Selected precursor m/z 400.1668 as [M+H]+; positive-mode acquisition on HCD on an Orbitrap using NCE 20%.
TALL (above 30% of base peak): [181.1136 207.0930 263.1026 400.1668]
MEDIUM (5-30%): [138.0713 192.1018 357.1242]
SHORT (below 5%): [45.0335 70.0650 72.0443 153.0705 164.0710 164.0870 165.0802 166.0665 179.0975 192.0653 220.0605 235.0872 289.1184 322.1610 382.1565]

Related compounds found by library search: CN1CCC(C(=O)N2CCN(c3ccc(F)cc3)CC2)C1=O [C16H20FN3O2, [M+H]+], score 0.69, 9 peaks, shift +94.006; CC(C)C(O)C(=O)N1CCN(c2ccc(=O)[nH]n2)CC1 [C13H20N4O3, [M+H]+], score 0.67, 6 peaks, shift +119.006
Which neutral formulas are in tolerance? C21H22FN3O4 (+0.2 ppm), C18H27Cl2N5O (+0.6 ppm), C13H26FN5O6S (+1.9 ppm); 60 CHNOPSFCl formulas within 5 ppm
Neutral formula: C21H22FN3O4
Give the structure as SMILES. CC1(C)Oc2ccc(NC(=O)C(=O)N3CCN(c4ccc(F)cc4)CC3)cc2O1
